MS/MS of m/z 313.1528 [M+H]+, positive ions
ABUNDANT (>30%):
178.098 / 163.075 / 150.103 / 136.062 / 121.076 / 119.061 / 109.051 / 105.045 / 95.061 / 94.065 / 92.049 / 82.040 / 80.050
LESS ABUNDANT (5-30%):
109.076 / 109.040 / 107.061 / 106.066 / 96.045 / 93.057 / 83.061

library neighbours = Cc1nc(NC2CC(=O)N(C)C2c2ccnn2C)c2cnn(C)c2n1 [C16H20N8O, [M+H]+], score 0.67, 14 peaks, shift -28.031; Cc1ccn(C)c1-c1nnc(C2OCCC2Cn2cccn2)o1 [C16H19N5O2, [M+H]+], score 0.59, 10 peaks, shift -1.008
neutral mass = 312.1447
candidate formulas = C13H29ClN2S2 (-1.7 ppm), C14H16N8O (+2.6 ppm), C13H20N4O5 (+6.9 ppm); 36 CHNOPSFCl formulas within 10 ppm
formula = C14H16N8O
smiles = CN1C(=O)CC(Nc2nccn3cnnc23)C1c1ccnn1C
instrument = Bruker timsTOF Pro 2
collision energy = 60 eV
ccs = 170.3
